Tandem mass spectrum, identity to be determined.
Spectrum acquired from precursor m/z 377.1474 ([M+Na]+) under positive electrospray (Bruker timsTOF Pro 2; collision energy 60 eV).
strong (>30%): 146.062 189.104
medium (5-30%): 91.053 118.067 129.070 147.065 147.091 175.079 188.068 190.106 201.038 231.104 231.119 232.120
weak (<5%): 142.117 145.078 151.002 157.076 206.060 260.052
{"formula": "C20H22N2O4", "smiles": "c1ccc(OCCNC(=O)c2ccc3c(c2)CCN3C(C)=O)c(OC)c1"}
